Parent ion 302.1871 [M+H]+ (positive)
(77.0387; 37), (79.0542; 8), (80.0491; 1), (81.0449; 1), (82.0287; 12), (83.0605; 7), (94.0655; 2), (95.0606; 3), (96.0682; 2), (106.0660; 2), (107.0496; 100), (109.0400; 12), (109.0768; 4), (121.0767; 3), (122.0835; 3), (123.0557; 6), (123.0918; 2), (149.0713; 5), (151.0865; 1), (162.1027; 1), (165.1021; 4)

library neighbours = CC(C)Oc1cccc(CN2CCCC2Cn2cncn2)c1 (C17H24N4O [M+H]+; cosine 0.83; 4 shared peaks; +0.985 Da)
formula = C17H23N3O2
precursor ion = C17H24N3O2+
diagnostic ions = 107.0496 = hydroxybenzyl, 77.0387 = phenyl
smiles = CN(Cc1ccc(O)cc1)C(=O)c1cn(C)nc1C(C)(C)C
name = 3-tert-butyl-N-[(4-hydroxyphenyl)methyl]-N,1-dimethyl-1H-pyrazole-4-carboxamide
instrument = Bruker timsTOF Pro 2
collision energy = 60 eV
ccs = 175.4
